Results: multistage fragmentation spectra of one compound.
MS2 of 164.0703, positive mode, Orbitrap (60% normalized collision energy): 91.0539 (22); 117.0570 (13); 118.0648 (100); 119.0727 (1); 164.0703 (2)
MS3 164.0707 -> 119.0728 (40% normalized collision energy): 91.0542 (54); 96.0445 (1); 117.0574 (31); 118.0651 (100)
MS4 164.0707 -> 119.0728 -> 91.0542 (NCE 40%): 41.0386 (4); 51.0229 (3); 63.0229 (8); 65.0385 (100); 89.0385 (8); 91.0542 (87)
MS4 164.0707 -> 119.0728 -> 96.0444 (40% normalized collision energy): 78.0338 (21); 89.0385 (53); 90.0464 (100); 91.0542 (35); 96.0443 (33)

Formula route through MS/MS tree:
C9H10NO2+ -(CHO2)-> C8H9N+ -(CH2N)-> C7H7+
- Which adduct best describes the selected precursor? [M+H]+
- Suggest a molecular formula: C9H9NO2
- Enter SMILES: c1cnc2c(c1)CC(C(=O)O)C2
